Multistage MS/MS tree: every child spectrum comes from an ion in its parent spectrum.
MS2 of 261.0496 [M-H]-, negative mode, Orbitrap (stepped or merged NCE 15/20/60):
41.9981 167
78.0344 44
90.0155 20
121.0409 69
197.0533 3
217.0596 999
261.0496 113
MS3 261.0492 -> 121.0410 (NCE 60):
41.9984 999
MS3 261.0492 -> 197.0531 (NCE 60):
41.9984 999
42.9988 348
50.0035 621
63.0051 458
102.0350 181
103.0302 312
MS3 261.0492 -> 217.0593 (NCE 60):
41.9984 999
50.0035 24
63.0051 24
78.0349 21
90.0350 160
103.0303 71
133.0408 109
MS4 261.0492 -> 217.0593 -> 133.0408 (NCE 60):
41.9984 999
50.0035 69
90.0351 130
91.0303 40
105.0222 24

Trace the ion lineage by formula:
C10H8F3N2O3- -(C4H3F3O2)-> C6H5N2O-
C10H8F3N2O3- -(CHFO2)-> C9H7F2N2O-
C10H8F3N2O3- -(CO2)-> C9H8F3N2O- -(C2H3F3)-> C7H5N2O-
What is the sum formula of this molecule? C10H9F3N2O3
Which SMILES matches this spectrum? O=C(O)c1cccc(C(=O)NCCC(F)(F)F)n1
